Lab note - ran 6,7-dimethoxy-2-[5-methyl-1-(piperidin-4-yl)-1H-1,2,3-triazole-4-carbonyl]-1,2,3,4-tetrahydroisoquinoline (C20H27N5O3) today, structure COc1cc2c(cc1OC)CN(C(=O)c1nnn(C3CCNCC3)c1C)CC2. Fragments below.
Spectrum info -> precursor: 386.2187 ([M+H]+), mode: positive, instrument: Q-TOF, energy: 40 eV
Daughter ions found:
> 30 % | 82.066 [C5H8N+], 84.082 [C5H10N+], 192.103 [C11H14NO2+]
5–30 % | 84.046 [C4H6NO+], 136.076 [C8H10NO+], 177.079 [C8H9N4O+], 194.118 [C11H16NO2+]
